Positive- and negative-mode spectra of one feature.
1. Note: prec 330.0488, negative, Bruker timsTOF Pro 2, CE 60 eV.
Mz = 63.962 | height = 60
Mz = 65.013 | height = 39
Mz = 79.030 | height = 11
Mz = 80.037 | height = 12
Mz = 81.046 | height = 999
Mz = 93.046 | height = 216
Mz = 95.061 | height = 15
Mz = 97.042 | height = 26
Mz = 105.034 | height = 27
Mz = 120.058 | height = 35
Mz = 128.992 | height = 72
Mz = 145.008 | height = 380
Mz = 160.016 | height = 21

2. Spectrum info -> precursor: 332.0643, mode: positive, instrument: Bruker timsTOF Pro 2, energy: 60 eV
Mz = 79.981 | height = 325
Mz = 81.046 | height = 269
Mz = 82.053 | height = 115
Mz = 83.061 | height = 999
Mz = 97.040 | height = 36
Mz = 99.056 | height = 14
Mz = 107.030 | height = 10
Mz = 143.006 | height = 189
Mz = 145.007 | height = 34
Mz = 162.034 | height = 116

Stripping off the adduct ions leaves 331.0561 from 330.0488 as [M-H]-, 331.0570 from 332.0643 as [M+H]+.
1. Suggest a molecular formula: C13H15ClFN3O2S
2. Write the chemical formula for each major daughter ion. from the [M+H]+ precursor, 83.061 C4H7N2+, 82.053 C4H6N2+, 79.981 H2NO2S+
3. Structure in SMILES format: CC(C)(NS(=O)(=O)c1ccnn1C)c1cccc(Cl)c1F
4. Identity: N-[2-(3-chloro-2-fluorophenyl)propan-2-yl]-1-methyl-1H-pyrazole-5-sulfonamide
